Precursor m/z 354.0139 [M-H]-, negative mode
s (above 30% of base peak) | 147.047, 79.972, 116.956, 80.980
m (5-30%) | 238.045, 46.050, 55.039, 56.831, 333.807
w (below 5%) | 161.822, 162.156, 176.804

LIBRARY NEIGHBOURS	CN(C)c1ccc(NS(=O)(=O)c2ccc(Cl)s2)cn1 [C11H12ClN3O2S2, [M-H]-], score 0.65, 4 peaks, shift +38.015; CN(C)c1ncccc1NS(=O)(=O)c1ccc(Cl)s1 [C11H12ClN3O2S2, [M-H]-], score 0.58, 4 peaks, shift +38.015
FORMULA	C14H14ClN3O2S2
RDBE	9
SMILES	Cn1nc(CCNS(=O)(=O)c2ccc(Cl)s2)c2ccccc21
INSTRUMENT	Bruker timsTOF Pro 2
COLLISION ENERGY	40 eV
CCS	188.1
